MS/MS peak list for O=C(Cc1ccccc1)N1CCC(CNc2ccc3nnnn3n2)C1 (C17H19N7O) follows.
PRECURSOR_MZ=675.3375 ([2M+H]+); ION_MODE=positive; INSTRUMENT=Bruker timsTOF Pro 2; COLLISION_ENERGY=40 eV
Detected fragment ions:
strong (>30%): 188.107 [C12H14NO+] 338.173 [C17H20N7O+]
medium (5-30%): 82.065 [C5H8N+] 83.061 84.081 [C5H10N+] 91.054 [C7H7+] 97.077 [C5H9N2+] 147.092 216.124 310.166
weak (<5%): 95.059 [C5H7N2+] 221.085
